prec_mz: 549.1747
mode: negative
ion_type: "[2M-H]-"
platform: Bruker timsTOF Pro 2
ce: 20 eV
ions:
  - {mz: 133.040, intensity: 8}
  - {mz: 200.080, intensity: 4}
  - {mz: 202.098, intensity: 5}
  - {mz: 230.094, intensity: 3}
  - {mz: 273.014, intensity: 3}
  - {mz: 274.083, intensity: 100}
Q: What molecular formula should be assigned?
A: C13H13N3O4
Q: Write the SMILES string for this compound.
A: n1c(C(=O)N2CCOCC2C(=O)O)ccc(C#N)c1C
